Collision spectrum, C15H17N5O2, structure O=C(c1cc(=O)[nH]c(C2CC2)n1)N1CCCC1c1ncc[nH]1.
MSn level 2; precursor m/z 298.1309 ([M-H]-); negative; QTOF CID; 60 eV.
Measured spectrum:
**big peaks, over 30%** 66.0354 [C4H4N-]; 135.0560 [C7H7N2O-]
**mid-size peaks, 5 to 30%** 107.0605 [C6H7N2-]; 117.0454 [C7H5N2-]; 134.0501; 190.0610 [C9H8N3O2-]; 190.0660
**small peaks, up to 5%** 108.0357
Ion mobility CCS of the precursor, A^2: 172.9
